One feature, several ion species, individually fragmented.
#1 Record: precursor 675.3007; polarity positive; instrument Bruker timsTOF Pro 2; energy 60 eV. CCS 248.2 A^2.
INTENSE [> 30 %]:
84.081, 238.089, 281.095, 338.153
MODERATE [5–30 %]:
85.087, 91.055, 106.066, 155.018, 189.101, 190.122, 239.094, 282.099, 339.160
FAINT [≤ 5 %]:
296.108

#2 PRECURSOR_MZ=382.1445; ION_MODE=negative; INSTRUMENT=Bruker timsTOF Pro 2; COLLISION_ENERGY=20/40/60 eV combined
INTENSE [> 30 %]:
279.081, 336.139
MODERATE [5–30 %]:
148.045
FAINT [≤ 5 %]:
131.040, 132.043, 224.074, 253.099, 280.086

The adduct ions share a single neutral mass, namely 337.1467 from 675.3007 as [2M+H]+, 337.1463 from 382.1445 as [M+HCOO]-.
{"formula": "C16H23N3O3S", "fragments": "from the [2M+H]+ precursor, 338.153 C16H24N3O3S+, 281.095 C13H17N2O3S+, 238.089 C12H16NO2S+, 91.055 C7H7+, 84.081 C5H10N+", "smiles": "C(C=C)NC(=O)NCc1cccc(S(=O)(=O)N2CCCCC2)c1"}
